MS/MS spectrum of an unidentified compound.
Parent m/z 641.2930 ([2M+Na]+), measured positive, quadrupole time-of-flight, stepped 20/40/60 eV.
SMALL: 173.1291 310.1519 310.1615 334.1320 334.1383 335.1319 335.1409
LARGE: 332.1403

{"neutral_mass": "309.1511", "precursor_ion": "C30H46N6NaO4S2+", "fragments": "332.1403 C15H23N3NaO2S+", "formula": "C15H23N3O2S", "rdbe": "6", "groups": "sulfonamide, piperidine, pyrazole, alkyne", "smiles": "CC#CCCn1nc(C)c(S(=O)(=O)N2CCCCC2)c1C"}
